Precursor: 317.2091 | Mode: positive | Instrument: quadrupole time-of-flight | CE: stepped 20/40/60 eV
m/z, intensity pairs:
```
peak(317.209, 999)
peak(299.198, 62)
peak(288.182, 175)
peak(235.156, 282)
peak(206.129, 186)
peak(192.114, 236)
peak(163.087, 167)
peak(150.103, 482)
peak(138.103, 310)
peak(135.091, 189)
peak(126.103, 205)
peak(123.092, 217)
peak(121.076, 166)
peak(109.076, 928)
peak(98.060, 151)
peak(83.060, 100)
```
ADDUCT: [M+H]+
FORMULA: C16H24N6O
SMILES: Cc1cnn(CCNC(=O)C2CNCC2c2cnn(C)c2C)c1
